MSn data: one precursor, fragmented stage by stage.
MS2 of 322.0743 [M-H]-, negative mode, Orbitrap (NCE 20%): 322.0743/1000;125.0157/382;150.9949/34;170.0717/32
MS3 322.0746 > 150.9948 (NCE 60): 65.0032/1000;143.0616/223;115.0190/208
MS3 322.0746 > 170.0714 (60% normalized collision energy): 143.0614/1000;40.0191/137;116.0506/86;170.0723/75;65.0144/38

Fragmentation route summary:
C18H13ClN3O- -(C10H9N3)-> C8H4ClO-
C18H13ClN3O- -(C8H5ClO)-> C10H8N3-
{"formula": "C18H14ClN3O", "smiles": "O=C(Cc1ccc(Cl)cc1)Nc1cnc(-c2ccccc2)nc1"}
